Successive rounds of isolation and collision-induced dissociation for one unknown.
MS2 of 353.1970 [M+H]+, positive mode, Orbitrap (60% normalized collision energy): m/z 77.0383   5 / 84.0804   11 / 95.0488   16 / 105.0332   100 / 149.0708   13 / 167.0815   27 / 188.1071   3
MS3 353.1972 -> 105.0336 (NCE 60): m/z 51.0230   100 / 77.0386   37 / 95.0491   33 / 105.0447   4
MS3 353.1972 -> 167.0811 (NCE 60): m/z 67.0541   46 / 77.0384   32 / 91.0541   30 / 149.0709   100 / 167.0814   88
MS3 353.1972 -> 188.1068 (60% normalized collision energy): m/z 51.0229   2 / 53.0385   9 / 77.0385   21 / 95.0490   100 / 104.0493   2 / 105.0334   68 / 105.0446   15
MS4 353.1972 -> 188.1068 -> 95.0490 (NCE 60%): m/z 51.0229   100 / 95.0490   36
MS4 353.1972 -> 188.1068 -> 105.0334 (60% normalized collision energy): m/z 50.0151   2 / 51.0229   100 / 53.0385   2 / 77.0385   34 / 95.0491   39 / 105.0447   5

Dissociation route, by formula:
C20H25N4O2+ -(C13H20N4O)-> C7H5O+
C20H25N4O2+ -(C8H11N3O)-> C12H14NO+ -(C6H7N)-> C6H7O+
C20H25N4O2+ -(C8H11N3O)-> C12H14NO+ -(C5H9N)-> C7H5O+
Empirical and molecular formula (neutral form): C20H24N4O2. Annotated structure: O=C(NC1CCCN(C(=O)c2ccccc2)C1)c1n[nH]c2c1CCCC2.
